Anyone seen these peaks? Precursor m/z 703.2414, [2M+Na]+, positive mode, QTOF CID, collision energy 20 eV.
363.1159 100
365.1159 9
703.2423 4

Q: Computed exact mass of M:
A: 340.1257
Q: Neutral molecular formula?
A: C16H21FN2O3S
Q: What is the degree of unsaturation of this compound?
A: 7
